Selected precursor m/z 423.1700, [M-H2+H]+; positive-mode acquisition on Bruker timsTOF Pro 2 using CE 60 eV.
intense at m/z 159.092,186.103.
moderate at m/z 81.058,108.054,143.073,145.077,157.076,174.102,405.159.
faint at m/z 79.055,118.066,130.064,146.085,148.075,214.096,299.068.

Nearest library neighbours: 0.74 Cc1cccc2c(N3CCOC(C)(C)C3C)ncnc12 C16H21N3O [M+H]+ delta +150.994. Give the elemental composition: C22H25ClN6O. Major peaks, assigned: 405.159 C22H22ClN6+, 186.103 C11H12N3+, 174.102 C10H12N3+, 159.092 C10H11N2+, 157.076 C10H9N2+, 81.058 C5H7N+. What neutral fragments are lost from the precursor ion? H2O (water) to 405.159. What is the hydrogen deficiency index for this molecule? 13. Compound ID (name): 3-chloro-N-{[6-(3,5-dimethyl-1H-pyrazol-1-yl)pyridin-3-yl]methyl}-5-(piperidine-1-carbonyl)pyridin-2-amine. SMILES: Cc1cc(C)n(-c2ccc(CNc3ncc(C(=O)N4CCCCC4)cc3Cl)cn2)n1.
